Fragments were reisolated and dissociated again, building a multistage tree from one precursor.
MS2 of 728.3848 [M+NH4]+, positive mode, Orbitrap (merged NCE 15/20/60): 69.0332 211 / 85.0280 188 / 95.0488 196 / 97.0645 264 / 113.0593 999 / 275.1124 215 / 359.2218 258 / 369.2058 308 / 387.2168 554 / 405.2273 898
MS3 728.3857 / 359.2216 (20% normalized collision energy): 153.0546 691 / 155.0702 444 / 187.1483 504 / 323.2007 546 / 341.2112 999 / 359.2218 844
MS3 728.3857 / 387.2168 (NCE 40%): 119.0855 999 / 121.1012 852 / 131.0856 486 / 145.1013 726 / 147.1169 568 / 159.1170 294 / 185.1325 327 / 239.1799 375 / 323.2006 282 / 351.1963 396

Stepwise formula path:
C36H58NO14+, minus C14H27NO10 gives C22H31O4+
C36H58NO14+, minus C13H27NO9 gives C23H31O5+
1. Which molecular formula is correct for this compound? C36H54O14
2. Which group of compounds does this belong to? Steroids and steroid derivatives / Steroid lactones
3. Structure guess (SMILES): C1(O)C(O)C(CO)OC(OC2C(C)OC(OC3CCC4(C=O)C5CCC6(C)C(C7=CC(=O)OC7)CCC6(O)C5CCC4(O)C3)CC2OC)C1O
4. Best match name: Strophanthin K
